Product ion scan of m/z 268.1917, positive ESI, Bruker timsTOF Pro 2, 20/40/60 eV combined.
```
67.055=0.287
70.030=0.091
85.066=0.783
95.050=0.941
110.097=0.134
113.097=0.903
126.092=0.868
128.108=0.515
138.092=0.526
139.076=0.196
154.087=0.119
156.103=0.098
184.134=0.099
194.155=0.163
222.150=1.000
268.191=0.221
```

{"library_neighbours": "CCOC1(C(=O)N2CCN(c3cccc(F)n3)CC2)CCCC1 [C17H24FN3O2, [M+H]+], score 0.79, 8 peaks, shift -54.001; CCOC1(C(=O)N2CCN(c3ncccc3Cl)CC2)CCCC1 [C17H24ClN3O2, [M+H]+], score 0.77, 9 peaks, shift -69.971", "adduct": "[M+H]+", "neutral_mass": "267.1834", "formula": "C15H25NO3", "fragments": "222.150 C13H20NO2+, 126.092 C7H12NO+, 113.097 C7H13O+, 95.050 C6H7O+, 85.066 C5H9O+", "smiles": "CCOC1(C(=O)N2CCOCC3(CC3)C2)CCCC1"}
